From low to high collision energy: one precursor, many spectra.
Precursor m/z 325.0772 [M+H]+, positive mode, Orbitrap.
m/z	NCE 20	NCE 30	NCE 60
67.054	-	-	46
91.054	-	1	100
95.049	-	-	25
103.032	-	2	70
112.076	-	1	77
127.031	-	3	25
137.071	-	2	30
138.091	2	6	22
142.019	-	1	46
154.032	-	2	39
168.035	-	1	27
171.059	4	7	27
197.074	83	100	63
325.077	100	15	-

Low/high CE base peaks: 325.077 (C15H18ClN2O2S+) / 91.054 (C7H7+).
Q: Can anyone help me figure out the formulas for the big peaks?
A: 197.074 C9H13N2OS+, 171.059 C7H11N2OS+, 168.035 C7H8N2OS+, 154.032 C7H8NOS+, 142.019 C5H6N2OS+, 137.071 C7H9N2O+, 127.031 C7H8Cl+, 95.049 C6H7O+
Q: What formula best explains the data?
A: C15H17ClN2O2S
Q: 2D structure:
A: CCCc1cc(=O)nc(SCCOc2ccc(Cl)cc2)[nH]1
